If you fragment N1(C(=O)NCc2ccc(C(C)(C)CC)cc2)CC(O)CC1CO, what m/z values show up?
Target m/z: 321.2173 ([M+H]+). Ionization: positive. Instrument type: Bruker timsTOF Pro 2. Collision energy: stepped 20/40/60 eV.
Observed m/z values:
above 30% of base peak: 118.086 [C5H12NO2+]
5-30%: 321.218 [C18H29N2O3+],100.076 [C5H10NO+],105.070,117.070 [C9H9+],132.094 [C10H12+],82.065 [C5H8N+],161.133 [C12H17+]
below 5%: 144.066 [C6H10NO3+],91.054 [C7H7+],131.086 [C10H11+],80.050 [C5H6N+]
